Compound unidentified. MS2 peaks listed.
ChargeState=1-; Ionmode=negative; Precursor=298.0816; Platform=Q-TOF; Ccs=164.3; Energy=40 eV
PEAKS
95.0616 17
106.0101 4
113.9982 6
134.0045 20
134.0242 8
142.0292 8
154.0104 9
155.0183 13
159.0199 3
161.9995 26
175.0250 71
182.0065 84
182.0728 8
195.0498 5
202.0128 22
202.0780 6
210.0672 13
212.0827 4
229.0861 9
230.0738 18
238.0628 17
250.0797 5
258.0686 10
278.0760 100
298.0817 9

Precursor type [M-H]-; M(neutral) = 298.0816 + 1.0073 = 299.0889 Da.
38 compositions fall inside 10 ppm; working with C13H12F3N3O2 (+2.4 ppm; RDBE 8).
MS2 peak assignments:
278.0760 C13H10F2N3O2-, loss of hydrogen fluoride (FH)
230.0738 C12H9FN3O-, loss of CH2F2O
202.0128 C8H3F3NO2-, loss of C5H8N2
182.0065 C8H2F2NO2-, loss of C5H9FN2
175.0250 C7H4F3NO-, loss of C6H7N2O
161.9995 C8HFNO2-, loss of C5H10F2N2
134.0045 C7HFNO-, loss of C6H10F2N2O
Matched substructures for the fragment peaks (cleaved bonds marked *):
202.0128 *C(=O)Nc1ccc(O)c(C(F)(F)F)c1
175.0250 *Nc1ccc(O)c(C(F)(F)F)c1
Final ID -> Cc1cc(C(=O)Nc2ccc(O)c(C(F)(F)F)c2)n(C)n1 | C13H12F3N3O2
